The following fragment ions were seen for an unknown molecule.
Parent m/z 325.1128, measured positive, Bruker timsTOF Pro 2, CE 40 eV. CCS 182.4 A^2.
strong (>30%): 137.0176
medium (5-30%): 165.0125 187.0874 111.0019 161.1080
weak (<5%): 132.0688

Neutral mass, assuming [M+H]+: 325.1128 - 1.0073 = 324.1055 Da.
Formula: C17H16N4OS, +3.2 ppm, RDBE 12 (one of 62 candidates at 10 ppm).
Subformula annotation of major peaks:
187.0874 C11H11N2O+, loss of C6H6N2S
165.0125 C7H5N2OS+, loss of C10H12N2
161.1080 C10H13N2+, loss of C7H4N2OS
137.0176 C6H5N2S+, loss of C11H12N2O
Final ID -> C(C)n1ccc2cc(NC(=O)Cc3cn4ccsc4n3)ccc21 | C17H16N4OS
